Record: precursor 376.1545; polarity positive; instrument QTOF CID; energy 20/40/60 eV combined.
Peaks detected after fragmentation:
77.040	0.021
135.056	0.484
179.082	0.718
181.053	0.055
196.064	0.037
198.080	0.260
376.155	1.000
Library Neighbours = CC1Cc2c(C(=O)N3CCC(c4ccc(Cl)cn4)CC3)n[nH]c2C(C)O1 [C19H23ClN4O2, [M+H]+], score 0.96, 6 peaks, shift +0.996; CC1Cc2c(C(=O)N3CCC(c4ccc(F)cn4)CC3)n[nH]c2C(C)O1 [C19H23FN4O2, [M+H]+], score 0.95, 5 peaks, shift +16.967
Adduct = [M+H]+
Candidate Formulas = C18H22ClN5O2 (+2.7 ppm), C15H26ClN5O2S (-6.3 ppm), C9H23F2N9OS2 (+9.9 ppm); 90 CHNOPSFCl formulas within 10 ppm
Formula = C18H22ClN5O2
Groups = amide, piperidine, pyrazole, pyrimidine, aryl chloride
Name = rac-5-chloro-2-{1-[(5R,7S)-5,7-dimethyl-1H,4H,5H,7H-pyrano[3,4-c]pyrazole-3-carbonyl]piperidin-4-yl}pyrimidine
Smiles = CC1Cc2c(C(=O)N3CCC(c4ncc(Cl)cn4)CC3)n[nH]c2C(C)O1
